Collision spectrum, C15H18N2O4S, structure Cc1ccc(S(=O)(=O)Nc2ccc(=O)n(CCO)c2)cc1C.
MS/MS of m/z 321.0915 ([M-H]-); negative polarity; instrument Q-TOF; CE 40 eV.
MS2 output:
+++ (over 30%) at m/z 169.0329 [C8H9O2S-].
++ (5 to 30%) at m/z 276.0575 [C13H12N2O3S-]; 277.0644 [C13H13N2O3S-]; 303.0807 [C15H15N2O3S-].
+ (up to 5%) at m/z 105.0703 [C8H9-]; 121.0654; 212.0949; 321.0907 [C15H17N2O4S-].
